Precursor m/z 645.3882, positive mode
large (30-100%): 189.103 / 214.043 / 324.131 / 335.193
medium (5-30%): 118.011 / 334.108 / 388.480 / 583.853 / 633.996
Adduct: [2M+Na]+
State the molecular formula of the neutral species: C19H25N3O
Which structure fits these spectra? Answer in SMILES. Cc1ccc(CN2CCCN(C(=O)c3c[nH]cc3C)CC2)cc1
MS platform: Bruker timsTOF Pro 2
Which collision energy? 60 eV
Collision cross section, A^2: 247.9
